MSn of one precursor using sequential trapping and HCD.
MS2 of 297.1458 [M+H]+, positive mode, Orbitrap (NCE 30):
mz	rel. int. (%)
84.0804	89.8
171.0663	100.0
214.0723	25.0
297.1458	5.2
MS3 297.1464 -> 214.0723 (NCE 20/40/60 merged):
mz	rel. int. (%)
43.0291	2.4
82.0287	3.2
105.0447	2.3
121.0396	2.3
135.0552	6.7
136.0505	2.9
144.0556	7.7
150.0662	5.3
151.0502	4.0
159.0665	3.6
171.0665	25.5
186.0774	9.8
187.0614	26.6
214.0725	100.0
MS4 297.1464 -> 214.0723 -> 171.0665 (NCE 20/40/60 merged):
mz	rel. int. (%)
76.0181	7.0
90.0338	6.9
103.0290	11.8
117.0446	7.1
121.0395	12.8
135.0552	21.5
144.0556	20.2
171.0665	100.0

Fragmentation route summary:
C15H17N6O+ -(C5H9N)-> C10H8N5O+ -(CHNO)-> C9H7N4+
FORMULA	C15H16N6O
SMILES	CN1CCCC1c1nc(-c2ccnc(-n3ccnc3)c2)no1
